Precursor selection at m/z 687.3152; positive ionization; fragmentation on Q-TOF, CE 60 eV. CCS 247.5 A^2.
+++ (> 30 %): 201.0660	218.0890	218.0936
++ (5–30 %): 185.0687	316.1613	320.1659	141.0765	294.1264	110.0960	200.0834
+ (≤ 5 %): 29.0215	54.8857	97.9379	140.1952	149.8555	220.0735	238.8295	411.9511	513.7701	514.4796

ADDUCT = [2M+H]+
NEUTRAL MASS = 343.1532
FORMULA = C18H21N3O4
SMILES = O=C(CC1CCCCO1)NCc1cccc(-n2ccc(C(=O)O)n2)c1
